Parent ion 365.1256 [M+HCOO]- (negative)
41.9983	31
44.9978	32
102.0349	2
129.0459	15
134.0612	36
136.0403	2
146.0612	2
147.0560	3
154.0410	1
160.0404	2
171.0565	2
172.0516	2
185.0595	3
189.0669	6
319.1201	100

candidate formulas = C18H16N4O2 (+0.2 ppm), C10H17F5N4O2 (+0.7 ppm), C7H19ClF2N8O2 (-4.2 ppm); 26 CHNOPSFCl formulas within 5 ppm
formula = C18H16N4O2
precursor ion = C19H17N4O4-
neutral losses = CH2O2 (formic acid from the adduct) to 319.1201
diagnostic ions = 41.9983 = cyanate
smiles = NC(=O)c1cccc(CCNC(=O)c2ccc3nccnc3c2)c1
name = N-[2-(3-carbamoylphenyl)ethyl]quinoxaline-6-carboxamide
instrument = Orbitrap ID-X, MSn scans merged into one pseudo-MS2
collision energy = NCE 15/20/40/60 merged
